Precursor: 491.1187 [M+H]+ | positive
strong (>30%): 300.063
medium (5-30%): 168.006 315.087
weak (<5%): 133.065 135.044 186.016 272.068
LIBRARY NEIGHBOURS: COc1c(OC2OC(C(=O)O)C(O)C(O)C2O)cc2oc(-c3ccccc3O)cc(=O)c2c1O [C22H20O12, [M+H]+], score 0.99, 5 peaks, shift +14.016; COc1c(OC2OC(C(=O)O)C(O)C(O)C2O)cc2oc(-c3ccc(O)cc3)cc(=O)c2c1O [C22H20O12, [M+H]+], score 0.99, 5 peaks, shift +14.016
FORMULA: C23H22O12
PRECURSOR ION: C23H23O12+
CLASS: Phenylpropanoids and polyketides > Flavonoids > Flavonoid glycosides
NP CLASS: Shikimates and Phenylpropanoids; Flavonoids; Flavones
NAME: Comanthoside B
SMILES: COc1ccc(-c2cc(=O)c3c(O)c(OC)c(OC4OC(C(=O)O)C(O)C(O)C4O)cc3o2)cc1
REPORTED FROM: Comanthosphace japonica
INSTRUMENT: Orbitrap ID-X
COLLISION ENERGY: 60% (normalized)
